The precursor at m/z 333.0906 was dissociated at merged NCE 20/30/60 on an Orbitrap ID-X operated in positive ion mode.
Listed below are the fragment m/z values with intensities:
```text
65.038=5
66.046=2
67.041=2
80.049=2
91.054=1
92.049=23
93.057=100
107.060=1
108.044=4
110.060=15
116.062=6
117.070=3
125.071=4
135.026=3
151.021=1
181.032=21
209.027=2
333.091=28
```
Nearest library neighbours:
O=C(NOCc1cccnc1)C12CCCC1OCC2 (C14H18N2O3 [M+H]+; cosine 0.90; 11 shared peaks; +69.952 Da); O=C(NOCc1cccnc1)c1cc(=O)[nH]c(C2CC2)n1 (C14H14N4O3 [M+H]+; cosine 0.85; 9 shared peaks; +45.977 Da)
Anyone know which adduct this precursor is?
[M+H]+
Give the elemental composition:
C16H16N2O4S
Which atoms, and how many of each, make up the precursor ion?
C16H17N2O4S+
Functional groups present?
amide, sulfone, benzene ring, pyridine
Translate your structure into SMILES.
O=C(NOCc1cccnc1)C1CCS(=O)(=O)c2ccccc21
